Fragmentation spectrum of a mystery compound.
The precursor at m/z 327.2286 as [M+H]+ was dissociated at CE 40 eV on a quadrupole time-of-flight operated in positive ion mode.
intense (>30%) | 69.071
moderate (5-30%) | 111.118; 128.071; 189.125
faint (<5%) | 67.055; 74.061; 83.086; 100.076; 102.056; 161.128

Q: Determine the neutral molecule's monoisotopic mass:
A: 326.2206
Q: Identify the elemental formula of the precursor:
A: C17H31N2O4+
Q: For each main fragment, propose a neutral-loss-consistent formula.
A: 189.125 C8H17N2O3+, 128.071 C6H10NO2+, 111.118 C8H15+, 100.076 C5H10NO+, 69.071 C5H9+
Q: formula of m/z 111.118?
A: C8H15+
Q: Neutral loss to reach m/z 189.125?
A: C9H14O
Q: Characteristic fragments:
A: 100.076 = methylene-morpholinium
Q: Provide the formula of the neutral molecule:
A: C17H30N2O4
Q: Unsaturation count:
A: 4
Q: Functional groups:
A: carboxylic acid, amide, tertiary amine, morpholine
Q: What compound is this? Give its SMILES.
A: CC(C)CC1(C(=O)N2CCOC(CN(C)CC(=O)O)C2)CCC1
